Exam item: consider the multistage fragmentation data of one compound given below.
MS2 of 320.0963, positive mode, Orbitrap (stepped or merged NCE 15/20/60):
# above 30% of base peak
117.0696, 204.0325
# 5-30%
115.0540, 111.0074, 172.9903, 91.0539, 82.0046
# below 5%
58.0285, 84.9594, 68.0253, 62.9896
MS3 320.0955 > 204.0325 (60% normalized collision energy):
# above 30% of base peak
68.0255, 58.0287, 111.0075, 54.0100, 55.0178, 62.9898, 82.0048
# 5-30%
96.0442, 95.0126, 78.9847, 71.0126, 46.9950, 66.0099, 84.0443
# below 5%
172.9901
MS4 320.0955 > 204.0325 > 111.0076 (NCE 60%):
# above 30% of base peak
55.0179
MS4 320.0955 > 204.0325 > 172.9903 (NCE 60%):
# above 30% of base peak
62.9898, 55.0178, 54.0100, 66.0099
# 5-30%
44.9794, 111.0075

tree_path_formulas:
C16H18NO4S+ -(C9H8)-> C7H10NO4S+ -(CH5N)-> C6H5O4S+
Adduct	[M+H]+
Formula	C16H17NO4S
Smiles	CN(C(=O)c1ccc(S(C)(=O)=O)o1)C1CCc2ccccc21
